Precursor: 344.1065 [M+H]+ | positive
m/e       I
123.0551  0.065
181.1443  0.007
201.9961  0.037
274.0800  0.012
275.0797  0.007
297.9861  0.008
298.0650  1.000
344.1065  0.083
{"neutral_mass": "343.0991", "candidate_formulas": "C15H11F2N7O (-0.3 ppm), C17H17N3O3S (+0.5 ppm), C25H13NO (-1.4 ppm), C13H21F3NO2PS (+2.8 ppm); 40 CHNOPSFCl formulas within 5 ppm", "formula": "C17H17N3O3S", "fragments": "298.0650 C15H12N3O2S+; 201.9961 C10H4NO2S+; 123.0551 C6H7N2O+", "neutral_losses": "C2H6O (ethanol) to 298.0650", "smiles": "CCOC(=O)c1c(NC(=O)c2c(C)cnn2C)sc2ccccc12", "instrument": "Orbitrap ID-X", "collision_energy": "NCE 20%"}
